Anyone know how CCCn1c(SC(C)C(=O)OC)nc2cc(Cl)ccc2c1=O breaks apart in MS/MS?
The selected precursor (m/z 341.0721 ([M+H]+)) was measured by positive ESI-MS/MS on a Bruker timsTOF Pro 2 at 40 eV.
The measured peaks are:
266.999 [10](C11H8ClN2O2S+)  239.004 [27](C10H8ClN2OS+)  212.989 [9](C8H6ClN2OS+)  195.962 [16](C8H3ClNOS+)  180.022 [100]  179.001 [7](C8H4ClN2O+)
